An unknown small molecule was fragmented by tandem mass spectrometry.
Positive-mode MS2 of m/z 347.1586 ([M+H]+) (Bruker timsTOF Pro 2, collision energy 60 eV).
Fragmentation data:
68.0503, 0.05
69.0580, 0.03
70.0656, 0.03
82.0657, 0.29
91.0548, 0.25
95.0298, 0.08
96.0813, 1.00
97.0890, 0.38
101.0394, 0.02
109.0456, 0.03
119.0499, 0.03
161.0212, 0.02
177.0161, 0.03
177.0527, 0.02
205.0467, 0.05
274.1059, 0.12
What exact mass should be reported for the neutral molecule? 346.1504. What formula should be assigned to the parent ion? C16H22F3N2O3+. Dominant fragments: 274.1059 C13H15F3NO2+, 205.0467 C9H8F3O2+, 97.0890 C6H11N+, 96.0813 C6H10N+, 91.0548 C7H7+, 82.0657 C5H8N+, 69.0580 C4H7N+, 68.0503 C4H6N+. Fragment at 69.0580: C4H7N+. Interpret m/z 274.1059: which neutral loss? C3H7NO. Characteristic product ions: 70.0656 = pyrrolinium (proline/pyrrolidine immonium). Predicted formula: C16H21F3N2O3. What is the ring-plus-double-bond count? 6. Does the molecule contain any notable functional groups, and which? amide, tertiary amine, benzene ring, pyrrolidine, trifluoromethyl. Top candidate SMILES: CN(C)C(=O)C1CCCN1CCOc1ccc(OC(F)(F)F)cc1.
